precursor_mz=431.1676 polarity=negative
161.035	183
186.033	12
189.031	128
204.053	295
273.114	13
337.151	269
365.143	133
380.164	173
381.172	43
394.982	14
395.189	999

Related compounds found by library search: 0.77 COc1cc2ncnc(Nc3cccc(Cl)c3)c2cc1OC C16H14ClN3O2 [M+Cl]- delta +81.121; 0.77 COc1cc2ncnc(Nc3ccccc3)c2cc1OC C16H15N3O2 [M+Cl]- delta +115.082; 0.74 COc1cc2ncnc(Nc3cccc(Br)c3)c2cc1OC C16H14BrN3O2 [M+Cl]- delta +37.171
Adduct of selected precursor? [M+Cl]-
What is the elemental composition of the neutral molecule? C19H26F2N4O3
Main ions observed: 395.189 C19H25F2N4O3-; 365.143 C17H19F2N4O3-; 189.031 C9H5N2O3-; 161.035 C8H5N2O2-
What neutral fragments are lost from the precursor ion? ClH (hydrogen chloride) to 395.189
Which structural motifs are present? methoxy, tertiary amine, benzene ring, piperazine, pyrimidine
Q: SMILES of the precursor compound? CCC1CN(Cc2nc3cc(OC)c(OC)cc3c(=O)[nH]2)CCN1CC(F)F
Molecule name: 2-{[4-(2,2-difluoroethyl)-3-ethylpiperazin-1-yl]methyl}-6,7-dimethoxy-3,4-dihydroquinazolin-4-one
Instrument: Bruker timsTOF Pro 2
CE: stepped 20/40/60 eV
CCS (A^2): 270.2
